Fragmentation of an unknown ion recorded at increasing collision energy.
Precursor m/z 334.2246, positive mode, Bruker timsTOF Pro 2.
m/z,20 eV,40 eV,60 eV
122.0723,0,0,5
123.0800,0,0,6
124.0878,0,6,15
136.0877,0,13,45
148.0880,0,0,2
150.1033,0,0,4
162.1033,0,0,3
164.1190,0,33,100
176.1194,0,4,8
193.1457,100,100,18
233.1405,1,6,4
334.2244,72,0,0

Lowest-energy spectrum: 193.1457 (C10H17N4+) on top. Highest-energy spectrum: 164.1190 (C9H14N3+) on top.
Adduct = [M+H]+
Fragments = 193.1457 C10H17N4+; 164.1190 C9H14N3+; 136.0877 C7H10N3+; 124.0878 C6H10N3+
Formula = C17H27N5O2
Smiles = CC(C)(C)C(=O)NCC(=O)N1CCCC(c2nnc3n2CCC3)C1
Name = 2,2-dimethyl-N-[2-oxo-2-(3-{5H,6H,7H-pyrrolo[2,1-c][1,2,4]triazol-3-yl}piperidin-1-yl)ethyl]propanamide
